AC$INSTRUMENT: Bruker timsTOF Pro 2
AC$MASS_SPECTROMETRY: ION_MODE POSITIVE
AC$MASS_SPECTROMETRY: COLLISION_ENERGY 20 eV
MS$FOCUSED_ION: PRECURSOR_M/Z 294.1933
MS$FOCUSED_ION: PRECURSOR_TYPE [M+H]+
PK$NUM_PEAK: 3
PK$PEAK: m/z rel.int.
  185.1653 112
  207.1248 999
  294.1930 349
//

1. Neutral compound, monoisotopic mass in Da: 293.1852
2. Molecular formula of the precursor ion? C14H24N5O2+
3. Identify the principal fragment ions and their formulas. 207.1248 C10H15N4O+; 185.1653 C10H21N2O+
4. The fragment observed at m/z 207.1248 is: C10H15N4O+
5. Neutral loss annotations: C4H9NO (morpholine) to 207.1248
6. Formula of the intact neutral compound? C14H23N5O2
7. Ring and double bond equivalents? 6
8. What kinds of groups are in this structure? amide; tertiary amine; piperidine; morpholine
9. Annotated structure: O=C(Cc1nc[nH]n1)N1CCCCC1CN1CCOCC1
